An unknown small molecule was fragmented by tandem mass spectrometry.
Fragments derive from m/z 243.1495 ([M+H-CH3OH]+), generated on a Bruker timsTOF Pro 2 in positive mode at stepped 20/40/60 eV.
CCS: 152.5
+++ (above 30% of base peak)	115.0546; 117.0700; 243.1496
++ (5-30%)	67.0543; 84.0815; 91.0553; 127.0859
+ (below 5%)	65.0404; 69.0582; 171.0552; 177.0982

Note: [M+H-CH3OH]+ assumed; M = 243.1495 + 31.0189 = 274.1684 Da.
Q: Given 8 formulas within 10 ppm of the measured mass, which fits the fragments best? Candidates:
C16H22N2O2 +1.1 ppm, 98%
C13H23FN2O3 -3.0 ppm, 49%
C14H27O3P -4.9 ppm, 21%
C9H19FN8O +6.8 ppm, 98%
Candidate C16H22N2O2 preferred (+1.1 ppm, RDBE 7); candidates such as C9H19FN8O achieve the same coverage only with more heteroatom kinds.
Fragment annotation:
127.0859 C6H11N2O+, loss of C9H8
117.0700 C9H9+, loss of C6H10N2O
115.0546 C9H7+, loss of C6H12N2O
91.0553 C7H7+, loss of C8H12N2O; benzyl/tropylium
84.0815 C5H10N+, loss of C10H9NO
Substructures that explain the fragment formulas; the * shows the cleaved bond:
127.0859 *CC(NC(=O)N*)C1CC1
117.0700 *C1Cc2ccccc2C1
115.0546 *C1Cc2ccccc2C1
84.0815 *CC(N*)C1CC1
On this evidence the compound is 3-(1-cyclopropyl-2-methoxyethyl)-1-(2,3-dihydro-1H-inden-2-yl)urea (C16H22N2O2), SMILES COCC(NC(=O)NC1Cc2ccccc2C1)C1CC1.
